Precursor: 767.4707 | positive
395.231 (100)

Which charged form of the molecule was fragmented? [2M+Na]+
Deduce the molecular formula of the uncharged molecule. C22H32N2O3
Which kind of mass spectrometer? Bruker timsTOF Pro 2
Energy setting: 40 eV
Collision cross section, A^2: 274.3
